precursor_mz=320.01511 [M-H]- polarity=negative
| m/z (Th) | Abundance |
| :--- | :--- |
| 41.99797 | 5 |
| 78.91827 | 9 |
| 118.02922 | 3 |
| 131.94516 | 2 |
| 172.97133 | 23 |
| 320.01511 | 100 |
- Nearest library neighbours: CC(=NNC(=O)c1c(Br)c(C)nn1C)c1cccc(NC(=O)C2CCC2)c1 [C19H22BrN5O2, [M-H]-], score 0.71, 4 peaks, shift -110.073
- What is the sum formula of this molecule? C12H12BrN5O
- Write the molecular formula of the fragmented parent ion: C12H11BrN5O-
- Label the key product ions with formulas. 172.97133 C5H6BrN2-; 78.91827 Br-; 41.99797 CNO-
- Report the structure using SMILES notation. Cc1nn(C)c(C(=O)NN=Cc2cccnc2)c1Br
- Instrument: Orbitrap ID-X
- Collision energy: 20% (normalized)
